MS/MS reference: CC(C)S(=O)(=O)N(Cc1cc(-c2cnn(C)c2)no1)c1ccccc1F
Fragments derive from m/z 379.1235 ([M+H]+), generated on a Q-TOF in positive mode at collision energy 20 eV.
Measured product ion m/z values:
122.071;25 <C6H8N3+>
124.056;90 <C7H7FN+>
149.058;28
150.066;70 <C7H8N3O+>
162.066;76 <C8H8N3O+>
252.101;22
253.109;153 <C14H13N4O+>
271.099;61 <C14H12FN4O+>
272.107;1000
315.162;23
379.124;730 <C17H20FN4O3S+>
CCS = 189.8
